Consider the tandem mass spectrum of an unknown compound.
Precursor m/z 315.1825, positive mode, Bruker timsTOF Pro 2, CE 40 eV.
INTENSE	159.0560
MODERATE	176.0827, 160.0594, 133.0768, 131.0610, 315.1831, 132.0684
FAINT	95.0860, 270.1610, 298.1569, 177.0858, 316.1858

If [M+H]+ is correct, the neutral compound is 315.1825 - 1.0073 = 314.1752 Da.
Against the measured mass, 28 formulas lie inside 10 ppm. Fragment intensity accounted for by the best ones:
C14H23FN4O3 -0.6 ppm, 18%
C8H24FN8O2P +2.7 ppm, 85%
C17H22N4O2 +3.0 ppm, 93%
C12H23ClN8 +5.7 ppm, 87%
C10H19FN10O +7.9 ppm, 32%
The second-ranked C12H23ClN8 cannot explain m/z 270.1610, whereas C17H22N4O2 assigns it as C16H20N3O+.
Looks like C17H22N4O2 is the answer: fragments fit, +3.0 ppm, RDBE 9.
Major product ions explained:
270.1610 C16H20N3O+, loss of formamide (or NH3 + CO) (CH3NO)
176.0827 C9H10N3O+, loss of C8H13NO
159.0560 C9H7N2O+, loss of C8H16N2O
133.0768 C8H9N2+, loss of C9H14N2O2
132.0684 C8H8N2+, loss of C9H15N2O2
131.0610 C8H7N2+, loss of C9H16N2O2
95.0860 C7H11+, loss of C10H12N4O2
Which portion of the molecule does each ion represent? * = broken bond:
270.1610 *C1CCC(CNC(=O)c2ccn3c(C)cnc3c2)CC1
176.0827 *NC(=O)c1ccn2c(C)cnc2c1
159.0560 *C(=O)c1ccn2c(C)cnc2c1
133.0768 *c1ccn2c(C)cnc2c1
Hence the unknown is Cc1cnc2cc(C(=O)NCC3CCC(C(N)=O)CC3)ccn12, corresponding to C17H22N4O2.
Without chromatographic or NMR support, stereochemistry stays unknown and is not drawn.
